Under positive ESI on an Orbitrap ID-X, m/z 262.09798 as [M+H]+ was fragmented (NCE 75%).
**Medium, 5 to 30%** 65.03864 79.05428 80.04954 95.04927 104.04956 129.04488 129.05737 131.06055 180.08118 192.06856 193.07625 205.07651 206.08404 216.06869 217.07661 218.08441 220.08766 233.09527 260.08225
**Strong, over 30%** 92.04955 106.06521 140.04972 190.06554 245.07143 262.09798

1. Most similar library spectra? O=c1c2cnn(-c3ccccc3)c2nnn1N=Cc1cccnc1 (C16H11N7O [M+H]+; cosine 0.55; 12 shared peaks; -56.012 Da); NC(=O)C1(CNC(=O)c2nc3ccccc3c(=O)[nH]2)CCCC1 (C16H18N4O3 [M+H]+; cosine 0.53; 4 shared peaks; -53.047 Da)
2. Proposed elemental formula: C16H11N3O
3. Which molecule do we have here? 9-amino-5-imino-5h-benzo[a]phenoxazine
4. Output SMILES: N=c1cc2oc3cc(N)ccc3nc-2c2ccccc12
